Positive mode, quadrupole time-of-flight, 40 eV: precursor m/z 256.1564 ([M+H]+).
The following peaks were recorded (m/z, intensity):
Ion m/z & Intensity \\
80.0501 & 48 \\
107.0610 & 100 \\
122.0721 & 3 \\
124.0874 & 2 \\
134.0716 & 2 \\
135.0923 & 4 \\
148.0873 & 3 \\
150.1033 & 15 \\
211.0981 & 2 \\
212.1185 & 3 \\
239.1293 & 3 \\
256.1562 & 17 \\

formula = C14H17N5
smiles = Nc1cccc(CNc2ncnc3c2CCCC3)n1
name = N-[(6-aminopyridin-2-yl)methyl]-5,6,7,8-tetrahydroquinazolin-4-amine
